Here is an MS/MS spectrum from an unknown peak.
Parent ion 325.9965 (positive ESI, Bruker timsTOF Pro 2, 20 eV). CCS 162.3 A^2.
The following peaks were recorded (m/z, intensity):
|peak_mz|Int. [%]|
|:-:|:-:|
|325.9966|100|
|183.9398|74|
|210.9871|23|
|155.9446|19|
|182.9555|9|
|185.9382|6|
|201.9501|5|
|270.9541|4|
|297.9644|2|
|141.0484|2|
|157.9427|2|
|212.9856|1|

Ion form [M+H]+; neutral M computed as 325.9965 - 1.0073 = 324.9892.
Allowing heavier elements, C12H12BrN3OS fits at +2.4 ppm (RDBE 8).
MS2 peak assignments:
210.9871 C8H8BrN2+, loss of C4H5NOS
183.9398 C6H3BrNO+, loss of C6H10N2S
182.9555 C6H4BrN2+, loss of C6H9NOS
155.9446 C5H3BrN+, loss of C7H10N2OS
Answer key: 5-bromo-N-ethyl-N-(4-methyl-1,3-thiazol-2-yl)pyridine-2-carboxamide (C12H12BrN3OS); SMILES CCN(C(=O)c1ccc(Br)cn1)c1nc(C)cs1
